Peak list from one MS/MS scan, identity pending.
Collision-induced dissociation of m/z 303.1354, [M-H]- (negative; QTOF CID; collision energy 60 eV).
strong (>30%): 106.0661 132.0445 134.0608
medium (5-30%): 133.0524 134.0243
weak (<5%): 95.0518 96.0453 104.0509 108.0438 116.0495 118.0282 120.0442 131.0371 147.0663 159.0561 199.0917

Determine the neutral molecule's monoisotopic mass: 304.1423. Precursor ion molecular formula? C16H19N2O4-. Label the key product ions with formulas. 134.0608 C8H8NO-; 132.0445 C8H6NO-; 106.0661 C7H8N-. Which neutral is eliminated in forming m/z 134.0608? C8H11NO3. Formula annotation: C16H20N2O4. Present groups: carboxylic acid; amide; pyridine; piperidine. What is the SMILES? O=C(O)CC1CCN(C(=O)c2cc(C3CC3)[nH]c(=O)c2)CC1.
